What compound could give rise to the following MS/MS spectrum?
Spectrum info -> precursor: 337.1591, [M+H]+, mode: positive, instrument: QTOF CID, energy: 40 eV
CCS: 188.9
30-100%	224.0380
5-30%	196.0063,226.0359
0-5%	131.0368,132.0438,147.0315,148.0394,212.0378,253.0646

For [M+H]+ the neutral molecule weighs 337.1591 - 1.0073 = 336.1518.
Neutral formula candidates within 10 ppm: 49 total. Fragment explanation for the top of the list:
C10H24N8OS2 +1.1 ppm, 89%
C17H24N2O3S +3.2 ppm, 94%
C15H26F2N2S2 +3.8 ppm, 87%
C12H25ClN6OS +5.7 ppm, 94%
Rather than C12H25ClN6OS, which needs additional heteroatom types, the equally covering C17H24N2O3S is selected (+3.2 ppm, RDBE 7).
Consistent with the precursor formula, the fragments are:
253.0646 C11H13N2O3S+, loss of C6H12
224.0380 C10H10NO3S+, loss of C7H15N
196.0063 C8H6NO3S+, loss of C9H19N
131.0368 C8H5NO+, loss of C9H20NO2S
Solution: 5-(ethanesulfonyl)-2-[(2,2,3,3-tetramethylazetidin-1-yl)methyl]-1,3-benzoxazole (C17H24N2O3S), SMILES CCS(=O)(=O)c1ccc2oc(CN3CC(C)(C)C3(C)C)nc2c1.
